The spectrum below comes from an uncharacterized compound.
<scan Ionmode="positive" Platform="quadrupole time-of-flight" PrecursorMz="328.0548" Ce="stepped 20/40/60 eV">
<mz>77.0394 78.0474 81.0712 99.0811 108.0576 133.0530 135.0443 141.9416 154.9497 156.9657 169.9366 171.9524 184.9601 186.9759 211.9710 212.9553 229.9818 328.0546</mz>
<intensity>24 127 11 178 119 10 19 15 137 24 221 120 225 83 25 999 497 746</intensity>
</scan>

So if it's [M+H]+, the molecule itself is 328.0548 - 1.0073 = 327.0475 Da.
The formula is C14H18BrNO3 (+1.6 ppm, RDBE 6).
So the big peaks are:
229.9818 C8H9BrNO2+, loss of C6H10O
212.9553 C8H6BrO2+, loss of C6H13NO
184.9601 C7H6BrO+, loss of C7H13NO2
169.9366 C6H3BrO+, loss of C8H16NO2
154.9497 C6H4Br+, loss of C8H15NO3
99.0811 C6H11O+, loss of C8H8BrNO2
78.0474 C6H6+, loss of C8H13BrNO3
Each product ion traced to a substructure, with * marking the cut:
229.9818 *NC(=O)c1cc(OC)ccc1Br
212.9553 *C(=O)c1cc(OC)ccc1Br
184.9601 *c1cc(OC)ccc1Br
169.9366 *Oc1ccc(Br)c(*)c1
What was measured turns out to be COc1ccc(Br)c(C(=O)NC2(C)CCCOC2)c1, i.e. C14H18BrNO3.
FYI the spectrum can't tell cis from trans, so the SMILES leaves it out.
